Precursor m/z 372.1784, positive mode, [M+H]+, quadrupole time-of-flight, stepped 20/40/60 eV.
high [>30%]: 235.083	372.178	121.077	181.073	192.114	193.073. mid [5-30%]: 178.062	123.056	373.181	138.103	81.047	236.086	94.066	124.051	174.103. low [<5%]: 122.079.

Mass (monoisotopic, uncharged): 371.1706
Parent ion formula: C17H22N7O3+
Which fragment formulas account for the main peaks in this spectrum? 235.083 C10H11N4O3+; 181.073 C7H9N4O2+; 121.077 C7H9N2+
Annotate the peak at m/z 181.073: C7H9N4O2+
What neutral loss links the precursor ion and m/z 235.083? C7H11N3
Empirical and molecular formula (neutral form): C17H21N7O3
Sum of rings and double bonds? 11
Annotated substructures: amide; pyrrolidine; imidazole; pyrazole; pyrimidine
Propose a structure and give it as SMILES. Cn1c(=O)c2c(ncn2CCC(=O)N2CCCC2c2ccn[nH]2)n(C)c1=O
So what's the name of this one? 1,3-dimethyl-7-{3-oxo-3-[2-(1H-pyrazol-5-yl)pyrrolidin-1-yl]propyl}-2,3,6,7-tetrahydro-1H-purine-2,6-dione
